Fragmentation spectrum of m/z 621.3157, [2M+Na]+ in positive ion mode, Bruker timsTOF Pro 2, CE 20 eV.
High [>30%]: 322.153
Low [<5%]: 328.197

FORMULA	C17H21N3O2
FRAGMENTS	322.153 C17H21N3NaO2+
